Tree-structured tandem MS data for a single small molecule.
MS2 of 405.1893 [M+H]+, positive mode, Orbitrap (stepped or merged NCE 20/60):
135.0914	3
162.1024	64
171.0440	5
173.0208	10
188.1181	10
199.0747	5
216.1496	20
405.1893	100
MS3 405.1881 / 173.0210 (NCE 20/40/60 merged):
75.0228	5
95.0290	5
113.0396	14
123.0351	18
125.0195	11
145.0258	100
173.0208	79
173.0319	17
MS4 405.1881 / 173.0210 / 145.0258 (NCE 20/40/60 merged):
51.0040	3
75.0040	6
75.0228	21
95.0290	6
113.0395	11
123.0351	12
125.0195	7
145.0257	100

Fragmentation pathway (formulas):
C21H24F3N4O+, minus C13H20N4 gives C8H4F3O+, minus CO gives C7H4F3+
formula	C21H23F3N4O
smiles	FC(F)(F)c1cccc(C(=O)NC2CCN(c3cc4c(nn3)CCCC4)CC2)c1
name	N-[1-(5,6,7,8-tetrahydrocinnolin-3-yl)piperidin-4-yl]-3-(trifluoromethyl)benzamide
